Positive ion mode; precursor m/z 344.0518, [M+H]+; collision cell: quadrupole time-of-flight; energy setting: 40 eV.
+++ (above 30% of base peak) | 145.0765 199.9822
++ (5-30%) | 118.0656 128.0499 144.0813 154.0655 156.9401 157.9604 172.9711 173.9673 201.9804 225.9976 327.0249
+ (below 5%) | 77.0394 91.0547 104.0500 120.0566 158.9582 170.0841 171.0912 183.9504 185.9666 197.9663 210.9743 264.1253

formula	C15H14BrN5
smiles	n1cc(Br)cnc1N1CCN(c2ccccc2C#N)CC1
